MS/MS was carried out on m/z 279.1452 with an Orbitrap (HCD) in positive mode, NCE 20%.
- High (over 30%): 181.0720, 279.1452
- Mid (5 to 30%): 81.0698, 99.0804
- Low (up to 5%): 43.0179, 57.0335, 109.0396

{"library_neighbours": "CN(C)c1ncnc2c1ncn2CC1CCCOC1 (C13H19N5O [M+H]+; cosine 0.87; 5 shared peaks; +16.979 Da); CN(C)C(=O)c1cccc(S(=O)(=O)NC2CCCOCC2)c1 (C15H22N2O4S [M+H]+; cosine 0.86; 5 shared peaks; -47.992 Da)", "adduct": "[M+H]+", "formula": "C13H18N4O3", "rdbe": "7", "smiles": "Cn1c(=O)c2c(ncn2CC2CCCOC2)n(C)c1=O", "name": "1,3-Dimethyl-7-(oxan-3-ylmethyl)purine-2,6-dione"}
